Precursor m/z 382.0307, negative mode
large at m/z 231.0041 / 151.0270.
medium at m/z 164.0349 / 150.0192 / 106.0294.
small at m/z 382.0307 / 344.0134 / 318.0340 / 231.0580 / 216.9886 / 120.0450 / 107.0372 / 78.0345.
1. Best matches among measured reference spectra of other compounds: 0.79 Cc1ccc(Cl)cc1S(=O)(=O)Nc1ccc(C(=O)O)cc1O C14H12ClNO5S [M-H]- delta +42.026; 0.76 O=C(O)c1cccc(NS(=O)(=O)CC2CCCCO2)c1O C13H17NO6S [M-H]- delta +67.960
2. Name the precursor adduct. [M-H]-
3. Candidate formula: C15H8F7NO3
4. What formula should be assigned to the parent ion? C15H7F7NO3-
5. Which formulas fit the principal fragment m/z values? 231.0041 C8H2F7-; 151.0270 C7H5NO3-; 106.0294 C6H4NO-
6. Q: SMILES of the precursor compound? N(Cc1c(F)c(F)c(C(F)(F)F)c(F)c1F)c1ccc(O)c(C(=O)O)c1
7. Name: Nelonemdaz
8. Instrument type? Orbitrap ID-X
9. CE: NCE 30
